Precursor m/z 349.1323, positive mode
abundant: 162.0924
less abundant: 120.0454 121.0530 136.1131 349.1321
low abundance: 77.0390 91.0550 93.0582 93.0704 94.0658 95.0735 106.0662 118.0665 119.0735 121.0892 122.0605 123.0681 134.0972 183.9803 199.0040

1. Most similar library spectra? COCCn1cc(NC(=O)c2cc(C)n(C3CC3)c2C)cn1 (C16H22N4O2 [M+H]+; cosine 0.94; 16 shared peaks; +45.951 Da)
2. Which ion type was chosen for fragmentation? [M+H]+
3. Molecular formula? C18H21ClN2O3
4. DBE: 9
5. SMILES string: n1(C2CC2)c(C)cc(C(=O)Nc2cc(OC)c(Cl)cc2OC)c1C
6. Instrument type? Bruker timsTOF Pro 2
7. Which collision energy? stepped 20/40/60 eV
8. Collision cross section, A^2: 186.6
